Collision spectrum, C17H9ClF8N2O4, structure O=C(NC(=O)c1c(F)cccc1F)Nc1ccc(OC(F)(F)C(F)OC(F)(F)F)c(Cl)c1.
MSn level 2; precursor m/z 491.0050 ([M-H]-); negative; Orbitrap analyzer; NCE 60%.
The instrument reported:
+++ (over 30%)	84.9902 [CF3O-], 41.9981 [CNO-]
++ (5 to 30%)	113.0203 [C6H3F2-]
